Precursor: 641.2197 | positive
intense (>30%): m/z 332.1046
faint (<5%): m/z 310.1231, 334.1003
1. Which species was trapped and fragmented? [2M+Na]+
2. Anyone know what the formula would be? C14H19N3O3S
3. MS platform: Bruker timsTOF Pro 2
4. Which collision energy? 20 eV
5. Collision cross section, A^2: 245.3
